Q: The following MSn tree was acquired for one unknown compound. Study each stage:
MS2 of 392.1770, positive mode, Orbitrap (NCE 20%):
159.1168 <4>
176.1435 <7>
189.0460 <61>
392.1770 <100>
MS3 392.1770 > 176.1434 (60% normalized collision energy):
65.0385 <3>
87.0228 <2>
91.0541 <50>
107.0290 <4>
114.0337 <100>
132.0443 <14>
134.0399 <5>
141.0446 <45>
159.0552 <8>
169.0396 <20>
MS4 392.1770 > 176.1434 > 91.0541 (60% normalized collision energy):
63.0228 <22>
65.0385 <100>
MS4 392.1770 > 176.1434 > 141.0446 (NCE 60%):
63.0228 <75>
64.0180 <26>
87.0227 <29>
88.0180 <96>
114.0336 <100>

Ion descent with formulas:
C23H23FN3O2+ -(C11H5FN2O2)-> C12H18N+ -(C5H11N)-> C7H7+
adduct	[M+H]+
formula	C23H22FN3O2
smiles	C(NC(=O)C(=O)Nc1cnc2c(F)cccc2c1)C1(c2ccccc2)CCCC1
